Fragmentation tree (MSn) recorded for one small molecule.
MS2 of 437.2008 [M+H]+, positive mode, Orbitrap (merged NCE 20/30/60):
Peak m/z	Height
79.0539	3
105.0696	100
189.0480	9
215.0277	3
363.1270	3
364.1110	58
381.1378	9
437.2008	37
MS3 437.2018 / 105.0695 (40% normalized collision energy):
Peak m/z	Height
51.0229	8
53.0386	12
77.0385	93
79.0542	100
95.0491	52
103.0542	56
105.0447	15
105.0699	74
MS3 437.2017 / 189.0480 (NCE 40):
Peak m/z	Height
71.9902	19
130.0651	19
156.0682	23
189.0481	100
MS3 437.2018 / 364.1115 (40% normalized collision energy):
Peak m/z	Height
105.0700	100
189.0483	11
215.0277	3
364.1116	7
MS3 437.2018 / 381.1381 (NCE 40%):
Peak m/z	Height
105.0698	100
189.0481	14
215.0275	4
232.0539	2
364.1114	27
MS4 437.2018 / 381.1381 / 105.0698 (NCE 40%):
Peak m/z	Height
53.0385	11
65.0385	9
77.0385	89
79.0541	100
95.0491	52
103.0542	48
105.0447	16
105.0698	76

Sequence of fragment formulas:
C24H29N4O2S+, minus C16H20N4O2S gives C8H9+
C24H29N4O2S+, minus C14H20N2O2 gives C10H9N2S+
C24H29N4O2S+, minus C4H11N gives C20H18N3O2S+
C24H29N4O2S+, minus C4H8 gives C20H21N4O2S+, minus C12H12N4O2S gives C8H9+
Q: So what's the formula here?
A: C24H28N4O2S
Q: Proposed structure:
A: Cc1ccc(CNC(=O)c2ccc(-n3ccnc3SCC(=O)NC(C)(C)C)cc2)cc1
